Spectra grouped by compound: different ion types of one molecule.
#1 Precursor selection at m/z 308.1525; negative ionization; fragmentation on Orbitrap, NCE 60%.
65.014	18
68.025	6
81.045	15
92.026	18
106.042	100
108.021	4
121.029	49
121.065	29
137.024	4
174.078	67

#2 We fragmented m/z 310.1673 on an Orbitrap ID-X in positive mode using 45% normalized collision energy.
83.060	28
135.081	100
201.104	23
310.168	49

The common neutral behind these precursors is 309.1598 from 308.1525 as [M-H]-, 309.1600 from 310.1673 as [M+H]+.
{"formula": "C17H19N5O", "fragments": "from the [M+H]+ precursor, 135.081 C9H11O+, 83.060 C4H7N2+", "smiles": "COc1cccc(CCNc2cc(-n3ccnc3C)ncn2)c1"}
